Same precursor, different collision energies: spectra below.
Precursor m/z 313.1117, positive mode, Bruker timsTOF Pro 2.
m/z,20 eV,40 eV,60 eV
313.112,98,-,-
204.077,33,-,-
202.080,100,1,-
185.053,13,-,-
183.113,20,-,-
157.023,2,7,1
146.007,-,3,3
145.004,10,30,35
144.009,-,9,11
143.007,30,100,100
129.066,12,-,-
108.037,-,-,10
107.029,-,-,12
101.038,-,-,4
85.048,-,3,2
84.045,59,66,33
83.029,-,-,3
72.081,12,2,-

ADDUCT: [M+H]+
FRAGMENTS: 202.080 C10H14ClFN+, 185.053 C10H11ClF+, 183.113 C9H15N2O2+, 129.066 C5H9N2O2+, 84.045 C4H6NO+, 72.081 C4H10N+
FORMULA: C15H18ClFN2O2
SMILES: CC(C)(CNC(=O)C1CCC(=O)N1)c1c(F)cccc1Cl
